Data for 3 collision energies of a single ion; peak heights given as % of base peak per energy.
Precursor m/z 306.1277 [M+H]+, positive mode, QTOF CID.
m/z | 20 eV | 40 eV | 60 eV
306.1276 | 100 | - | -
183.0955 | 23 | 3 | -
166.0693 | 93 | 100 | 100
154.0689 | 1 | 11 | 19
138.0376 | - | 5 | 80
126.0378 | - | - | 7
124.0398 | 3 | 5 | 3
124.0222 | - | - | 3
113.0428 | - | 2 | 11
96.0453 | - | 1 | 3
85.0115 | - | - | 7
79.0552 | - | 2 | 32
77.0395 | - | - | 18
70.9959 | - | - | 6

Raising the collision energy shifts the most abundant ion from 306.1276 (C15H20N3O2S+) to 166.0693 (C9H12NS+).
1. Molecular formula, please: C15H19N3O2S
2. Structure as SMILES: Cc1cc(CC(=O)NCCc2nc3c(s2)CCCC3)no1
3. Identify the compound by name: 2-(5-methyl-1,2-oxazol-3-yl)-N-[2-(4,5,6,7-tetrahydro-1,3-benzothiazol-2-yl)ethyl]acetamide
